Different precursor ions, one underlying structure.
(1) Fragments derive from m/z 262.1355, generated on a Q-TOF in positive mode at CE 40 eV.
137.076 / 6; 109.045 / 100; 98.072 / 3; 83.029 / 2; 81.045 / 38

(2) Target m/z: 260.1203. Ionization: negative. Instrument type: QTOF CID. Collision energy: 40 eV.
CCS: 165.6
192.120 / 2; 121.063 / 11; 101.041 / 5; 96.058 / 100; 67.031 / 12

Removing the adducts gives 261.1282 from 262.1355 as [M+H]+, 261.1276 from 260.1203 as [M-H]-.
{"formula": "C14H16FN3O", "fragments": "from the [M+H]+ precursor, 137.076 C9H10F+; 109.045 C7H6F+; 81.045 C4H5N2+", "smiles": "C(CC)(C(=O)NCc1ncc[nH]1)c1ccc(F)cc1"}
